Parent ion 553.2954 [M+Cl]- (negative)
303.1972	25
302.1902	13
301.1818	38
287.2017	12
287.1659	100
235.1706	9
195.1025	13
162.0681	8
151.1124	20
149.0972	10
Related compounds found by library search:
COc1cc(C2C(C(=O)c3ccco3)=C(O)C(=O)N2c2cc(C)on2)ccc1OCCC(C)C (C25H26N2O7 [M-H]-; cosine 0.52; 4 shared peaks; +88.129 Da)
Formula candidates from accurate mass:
C28H51FO3S2 (-0.7 ppm), C27H51Cl2F3O (-1.8 ppm), C30H47ClN2O3 (-2.9 ppm), C30H46O7 (+3.2 ppm), C25H47ClN4O5 (+4.8 ppm); 65 CHNOPSFCl formulas within 5 ppm
Formula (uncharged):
C30H46O7
Ion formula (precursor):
C30H46ClO7-
What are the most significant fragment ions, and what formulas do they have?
303.1972 C19H27O3-, 301.1818 C19H25O3-, 287.1659 C18H23O3-
In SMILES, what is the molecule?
CC1(C)C(O)CCC2(C)C3=C(C(O)CC21)C1(C)C(O)CC(C(C)CC(=O)CC(C)C(=O)O)C1(C)CC3=O
Compound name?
Ganoderic Acid C2
Instrument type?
Orbitrap ID-X
Energy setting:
NCE 60%
